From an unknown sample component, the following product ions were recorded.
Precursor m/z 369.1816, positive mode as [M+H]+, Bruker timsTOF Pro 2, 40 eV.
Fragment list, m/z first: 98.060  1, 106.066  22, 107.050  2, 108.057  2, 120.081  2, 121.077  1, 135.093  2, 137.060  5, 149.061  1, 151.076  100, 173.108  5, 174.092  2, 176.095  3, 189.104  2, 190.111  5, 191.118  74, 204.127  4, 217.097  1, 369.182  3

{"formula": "C21H24N2O4", "smiles": "O(C)c1ccc(CC(=O)Nc2ccc(N3CCCC3=O)c(C)c2)cc1OC"}
